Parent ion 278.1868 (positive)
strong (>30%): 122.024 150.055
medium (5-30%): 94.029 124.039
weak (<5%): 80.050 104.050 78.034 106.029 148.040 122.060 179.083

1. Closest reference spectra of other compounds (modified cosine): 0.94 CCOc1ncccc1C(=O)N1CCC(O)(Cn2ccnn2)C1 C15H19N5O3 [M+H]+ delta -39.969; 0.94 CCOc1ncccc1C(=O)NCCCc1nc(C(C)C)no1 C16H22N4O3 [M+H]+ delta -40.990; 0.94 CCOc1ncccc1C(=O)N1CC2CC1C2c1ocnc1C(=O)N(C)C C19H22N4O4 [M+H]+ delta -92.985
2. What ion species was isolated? [M+H]+
3. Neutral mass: 277.1790
4. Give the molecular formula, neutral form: C15H23N3O2
5. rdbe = 6
6. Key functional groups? amide; tertiary amine; pyridine
7. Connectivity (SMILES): CCOc1ncccc1C(=O)N1CCCN(CC)CC1
8. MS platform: Bruker timsTOF Pro 2
9. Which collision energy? 40 eV
10. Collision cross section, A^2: 159.7
